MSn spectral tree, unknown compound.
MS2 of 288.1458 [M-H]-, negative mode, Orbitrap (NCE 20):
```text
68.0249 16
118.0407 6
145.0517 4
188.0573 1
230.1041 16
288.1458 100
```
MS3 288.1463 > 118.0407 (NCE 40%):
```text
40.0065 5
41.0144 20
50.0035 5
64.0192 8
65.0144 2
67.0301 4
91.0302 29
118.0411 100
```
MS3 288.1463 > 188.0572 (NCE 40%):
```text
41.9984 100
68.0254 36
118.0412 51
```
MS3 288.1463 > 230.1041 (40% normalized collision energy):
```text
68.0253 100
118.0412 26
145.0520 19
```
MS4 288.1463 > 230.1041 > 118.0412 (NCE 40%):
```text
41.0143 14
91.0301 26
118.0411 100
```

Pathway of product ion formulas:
C14H18N5O2- -(C6H12O)-> C8H6N5O-
C14H18N5O2- -(C3H6O)-> C11H12N5O-
- Which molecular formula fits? C14H19N5O2
- Please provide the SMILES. CC(C)(O)C(C)(C)NC(=O)c1ccc(-n2cncn2)nc1
